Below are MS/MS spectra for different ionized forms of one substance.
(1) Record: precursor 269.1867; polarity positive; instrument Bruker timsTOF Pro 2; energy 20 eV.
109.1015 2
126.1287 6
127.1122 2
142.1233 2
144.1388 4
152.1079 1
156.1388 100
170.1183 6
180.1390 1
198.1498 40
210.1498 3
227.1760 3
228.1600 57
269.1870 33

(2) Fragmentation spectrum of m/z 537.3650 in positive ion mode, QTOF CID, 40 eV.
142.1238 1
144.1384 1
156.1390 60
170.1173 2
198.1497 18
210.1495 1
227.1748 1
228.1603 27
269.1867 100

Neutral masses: 268.1794 from 269.1867 as [M+H]+, 268.1789 from 537.3650 as [2M+H]+.
{"formula": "C14H24N2O3", "fragments": "from the [M+H]+ precursor, 198.1498 C11H20NO2+, 170.1183 C9H16NO2+, 156.1388 C9H18NO+, 144.1388 C8H18NO+, 126.1287 C8H16N+", "name": "1-{3-[3-(hydroxymethyl)-3-propylpyrrolidine-1-carbonyl]azetidin-1-yl}ethan-1-one", "smiles": "CCCC1(CO)CCN(C(=O)C2CN(C(C)=O)C2)C1"}
